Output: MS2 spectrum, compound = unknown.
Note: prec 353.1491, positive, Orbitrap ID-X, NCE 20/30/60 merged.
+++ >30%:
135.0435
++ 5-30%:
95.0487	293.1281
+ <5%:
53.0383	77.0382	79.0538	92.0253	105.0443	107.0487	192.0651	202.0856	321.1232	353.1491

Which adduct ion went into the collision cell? [M+H]+. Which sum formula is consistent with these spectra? C20H20N2O4. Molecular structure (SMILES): c1cccc(OC)c1C(=O)NC(Cc1c[nH]c2ccccc12)C(=O)OC.
